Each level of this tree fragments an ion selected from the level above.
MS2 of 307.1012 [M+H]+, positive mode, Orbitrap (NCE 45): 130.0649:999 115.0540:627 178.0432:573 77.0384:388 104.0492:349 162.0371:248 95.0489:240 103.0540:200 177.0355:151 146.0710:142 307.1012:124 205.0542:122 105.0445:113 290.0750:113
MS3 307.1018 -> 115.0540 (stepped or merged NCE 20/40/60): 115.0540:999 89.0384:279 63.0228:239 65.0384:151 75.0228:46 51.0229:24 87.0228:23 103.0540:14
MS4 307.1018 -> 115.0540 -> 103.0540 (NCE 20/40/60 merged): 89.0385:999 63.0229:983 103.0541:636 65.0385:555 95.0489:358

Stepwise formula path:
C17H15N4S+ -(C8H8N4S)-> C9H7+ -(C)-> C8H7+
{"formula": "C17H14N4S", "smiles": "C1=C(c2ccccc2)Sc2nnc(-c3ccccc3)n2NC1"}
